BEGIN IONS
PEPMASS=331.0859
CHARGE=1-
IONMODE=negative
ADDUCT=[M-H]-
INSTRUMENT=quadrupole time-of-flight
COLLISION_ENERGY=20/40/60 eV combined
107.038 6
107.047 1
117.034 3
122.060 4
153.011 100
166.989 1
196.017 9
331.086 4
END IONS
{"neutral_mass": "332.0928", "candidate_formulas": "C17H17ClN2O3 (+1.2 ppm), C15H13FN4O4 (+3.3 ppm), C10H22ClN2O6P (+8.4 ppm); 82 CHNOPSFCl formulas within 10 ppm", "formula": "C17H17ClN2O3", "groups": "amide, methoxy, benzene ring, pyridine, aryl chloride", "smiles": "COc1cc(CCNC(=O)C2COc3ccc(Cl)cc32)ccn1", "name": "5-chloro-N-[2-(2-methoxypyridin-4-yl)ethyl]-2,3-dihydro-1-benzofuran-3-carboxamide"}
